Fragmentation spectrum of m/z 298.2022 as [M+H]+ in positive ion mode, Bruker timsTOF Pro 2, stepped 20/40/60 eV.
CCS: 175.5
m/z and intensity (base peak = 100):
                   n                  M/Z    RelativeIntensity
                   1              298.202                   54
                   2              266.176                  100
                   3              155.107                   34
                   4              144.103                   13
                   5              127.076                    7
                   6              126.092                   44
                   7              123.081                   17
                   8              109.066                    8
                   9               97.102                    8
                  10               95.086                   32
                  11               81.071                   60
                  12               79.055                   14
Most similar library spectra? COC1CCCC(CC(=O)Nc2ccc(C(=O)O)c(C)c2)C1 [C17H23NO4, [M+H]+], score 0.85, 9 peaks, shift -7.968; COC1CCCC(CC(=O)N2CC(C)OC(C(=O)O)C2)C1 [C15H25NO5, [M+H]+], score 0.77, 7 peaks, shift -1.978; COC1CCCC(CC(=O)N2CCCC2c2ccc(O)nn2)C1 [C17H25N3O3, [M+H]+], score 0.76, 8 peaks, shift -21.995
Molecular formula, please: C16H27NO4
Which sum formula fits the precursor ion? C16H28NO4+
Major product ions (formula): 266.176 C15H24NO3+, 155.107 C9H15O2+, 144.103 C7H14NO2+, 126.092 C7H12NO+, 123.081 C8H11O+, 95.086 C7H11+, 81.071 C6H9+, 79.055 C6H7+
Functional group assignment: carboxylic acid, amide, methoxy
Give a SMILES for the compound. C1CC(C(=O)O)CCC1NC(=O)CC1CCCC(OC)C1
